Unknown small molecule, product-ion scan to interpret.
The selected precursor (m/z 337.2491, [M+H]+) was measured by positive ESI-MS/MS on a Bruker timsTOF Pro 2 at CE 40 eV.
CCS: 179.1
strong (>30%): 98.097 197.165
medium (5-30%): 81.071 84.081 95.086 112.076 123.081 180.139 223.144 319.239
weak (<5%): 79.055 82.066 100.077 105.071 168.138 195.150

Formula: C19H32N2O3. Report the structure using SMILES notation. O=C1CCCCN1CC1CCN(C(=O)CC2CCCCC2O)CC1.
